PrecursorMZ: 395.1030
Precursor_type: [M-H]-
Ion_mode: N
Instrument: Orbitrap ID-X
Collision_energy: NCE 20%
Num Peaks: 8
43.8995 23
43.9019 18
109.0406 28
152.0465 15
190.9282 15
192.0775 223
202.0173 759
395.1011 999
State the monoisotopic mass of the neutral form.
396.1102
Determine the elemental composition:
C19H17ClN6O2
Key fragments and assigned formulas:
202.0173 C10H5ClN3-; 192.0775 C9H10N3O2-
Can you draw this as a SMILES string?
CC(=O)c1cc(C(=O)NC(C)Cn2ccc(-c3ccc(C#N)c(Cl)c3)n2)[nH]n1
